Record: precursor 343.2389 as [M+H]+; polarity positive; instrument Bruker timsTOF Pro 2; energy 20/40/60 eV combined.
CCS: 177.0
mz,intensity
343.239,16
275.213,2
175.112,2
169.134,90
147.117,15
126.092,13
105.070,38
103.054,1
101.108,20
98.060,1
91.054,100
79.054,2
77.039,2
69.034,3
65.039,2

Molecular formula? C21H30N2O2. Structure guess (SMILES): CC(C)C(Cc1ccccc1)C(=O)N1CCCN(C(=O)C2CC2)CC1.
